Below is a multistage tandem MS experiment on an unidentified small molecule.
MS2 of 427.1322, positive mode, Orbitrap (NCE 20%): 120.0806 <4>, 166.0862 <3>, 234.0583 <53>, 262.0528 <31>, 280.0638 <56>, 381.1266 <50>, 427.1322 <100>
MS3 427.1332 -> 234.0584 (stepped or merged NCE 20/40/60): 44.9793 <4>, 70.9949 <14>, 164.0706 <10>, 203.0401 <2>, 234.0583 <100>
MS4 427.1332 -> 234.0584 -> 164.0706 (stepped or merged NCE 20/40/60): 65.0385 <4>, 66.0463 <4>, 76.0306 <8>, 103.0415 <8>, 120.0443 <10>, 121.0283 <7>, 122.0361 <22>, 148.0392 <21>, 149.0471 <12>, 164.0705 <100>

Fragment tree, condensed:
C22H23N2O5S+ -(C10H11NO3)-> C12H12NO2S+ -(C3H2S)-> C9H10NO2+
Q: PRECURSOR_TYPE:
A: [M+H]+
Q: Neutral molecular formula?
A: C22H22N2O5S
Q: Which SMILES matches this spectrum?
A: COc1c(OC)cccc1-c1nc(CC(=O)NC(Cc2ccccc2)C(=O)O)cs1
